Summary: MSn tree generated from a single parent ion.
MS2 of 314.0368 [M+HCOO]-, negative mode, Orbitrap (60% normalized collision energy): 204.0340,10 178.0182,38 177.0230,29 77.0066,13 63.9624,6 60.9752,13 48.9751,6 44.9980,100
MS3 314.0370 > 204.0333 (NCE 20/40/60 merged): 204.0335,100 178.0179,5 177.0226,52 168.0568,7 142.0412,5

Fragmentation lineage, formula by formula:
C12H13ClN3O3S- -(C2H6O3S)-> C10H7ClN3-
Formula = C11H12ClN3OS
Smiles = C[S+]([O-])CCNc1ccc2cc(Cl)cnc2n1
